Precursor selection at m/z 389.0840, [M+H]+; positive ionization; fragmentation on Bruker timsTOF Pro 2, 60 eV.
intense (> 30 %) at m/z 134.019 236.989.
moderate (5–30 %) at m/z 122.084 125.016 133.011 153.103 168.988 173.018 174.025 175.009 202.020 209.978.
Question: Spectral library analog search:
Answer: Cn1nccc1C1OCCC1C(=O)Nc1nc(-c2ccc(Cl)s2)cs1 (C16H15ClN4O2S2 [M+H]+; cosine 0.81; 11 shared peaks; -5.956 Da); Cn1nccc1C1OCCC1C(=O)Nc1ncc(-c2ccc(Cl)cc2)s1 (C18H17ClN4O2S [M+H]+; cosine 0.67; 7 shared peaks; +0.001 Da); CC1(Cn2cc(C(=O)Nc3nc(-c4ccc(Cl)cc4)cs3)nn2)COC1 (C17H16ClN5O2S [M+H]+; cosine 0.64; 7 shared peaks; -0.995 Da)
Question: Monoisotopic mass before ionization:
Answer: 388.0761
Question: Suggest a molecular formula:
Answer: C18H17ClN4O2S
Question: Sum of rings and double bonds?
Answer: 12
Question: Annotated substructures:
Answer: amide; benzene ring; pyrazole; thiazole; aryl chloride
Question: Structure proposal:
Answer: Cn1nccc1C1OCCC1C(=O)Nc1nc(-c2ccc(Cl)cc2)cs1
